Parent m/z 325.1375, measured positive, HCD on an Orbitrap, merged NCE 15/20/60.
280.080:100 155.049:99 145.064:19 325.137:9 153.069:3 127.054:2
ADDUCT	[M+H]+
CANDIDATE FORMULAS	C13H19F3N2O4 (+1.6 ppm), C19H20N2OS (+1.8 ppm), C9H21FN8S2 (-3.8 ppm); 23 CHNOPSFCl formulas within 5 ppm
FORMULA	C19H20N2OS
PRECURSOR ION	C19H21N2OS+
FRAGMENTS	280.080 C17H14NOS+, 155.049 C11H7O+
NEUTRAL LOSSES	C2H7N (dimethylamine or ethylamine) to 280.080
RDBE	11
GROUPS	amide; tertiary amine; benzene ring; thiophene
SMILES	CN(C)C(CNC(=O)c1cccc2ccccc12)c1cccs1
